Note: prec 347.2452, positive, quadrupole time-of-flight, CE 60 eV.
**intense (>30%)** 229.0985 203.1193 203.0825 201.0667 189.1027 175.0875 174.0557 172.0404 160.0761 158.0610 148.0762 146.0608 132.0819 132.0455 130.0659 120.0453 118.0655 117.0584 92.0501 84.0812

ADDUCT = [M+H]+
FORMULA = C19H30N4O2
FRAGMENTS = 229.0985 C13H13N2O2+, 175.0875 C10H11N2O+, 160.0761 C10H10NO+, 130.0659 C9H8N+, 120.0453 C7H6NO+, 118.0655 C8H8N+, 92.0501 C6H6N+, 84.0812 C5H10N+
SMILES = CCNC(=O)N1CCC(Nc2cccc(C(=O)N(CC)CC)c2)CC1
